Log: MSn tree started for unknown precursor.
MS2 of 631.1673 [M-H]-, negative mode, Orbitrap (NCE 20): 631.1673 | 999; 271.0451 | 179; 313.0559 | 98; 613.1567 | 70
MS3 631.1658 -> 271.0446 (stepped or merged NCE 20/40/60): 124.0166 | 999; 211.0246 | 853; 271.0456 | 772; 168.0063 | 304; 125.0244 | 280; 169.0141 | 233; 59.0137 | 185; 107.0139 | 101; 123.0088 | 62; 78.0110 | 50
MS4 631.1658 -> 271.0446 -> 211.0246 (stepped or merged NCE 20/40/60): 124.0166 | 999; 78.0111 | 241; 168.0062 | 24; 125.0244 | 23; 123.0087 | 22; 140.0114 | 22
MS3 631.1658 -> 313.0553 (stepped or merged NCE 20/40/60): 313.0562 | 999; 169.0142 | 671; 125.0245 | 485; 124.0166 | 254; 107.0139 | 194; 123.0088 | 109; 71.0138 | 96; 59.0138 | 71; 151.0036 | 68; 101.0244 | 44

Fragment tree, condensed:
C30H31O15- -(C19H20O7)-> C11H11O8- -(C2H4O2)-> C9H7O6-
C30H31O15- -(C17H18O6)-> C13H13O9-
FORMULA: C30H32O15
NAME: galloylpaeoniflorin
SMILES: CC12CC3(O)OC(O1)C1(COC(=O)c4ccccc4)C3CC21OC1OC(COC(=O)c2cc(O)c(O)c(O)c2)C(O)C(O)C1O
